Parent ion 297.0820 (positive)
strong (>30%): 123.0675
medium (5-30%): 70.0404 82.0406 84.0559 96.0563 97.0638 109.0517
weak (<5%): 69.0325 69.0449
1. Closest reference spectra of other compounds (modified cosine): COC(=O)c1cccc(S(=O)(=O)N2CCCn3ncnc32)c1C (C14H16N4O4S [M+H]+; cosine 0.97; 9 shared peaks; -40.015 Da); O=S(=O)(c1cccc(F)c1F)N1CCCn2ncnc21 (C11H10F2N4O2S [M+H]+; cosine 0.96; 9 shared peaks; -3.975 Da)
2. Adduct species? [M+H]+
3. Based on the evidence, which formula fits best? C12H13FN4O2S
4. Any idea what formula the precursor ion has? C12H14FN4O2S+
5. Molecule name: 4-(2-fluoro-5-methylbenzenesulfonyl)-4H,5H,6H,7H-[1,2,4]triazolo[1,5-a]pyrimidine
6. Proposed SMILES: Cc1ccc(F)c(S(=O)(=O)N2CCCn3ncnc32)c1
7. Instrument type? Bruker timsTOF Pro 2
8. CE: 60 eV
9. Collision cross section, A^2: 157.6
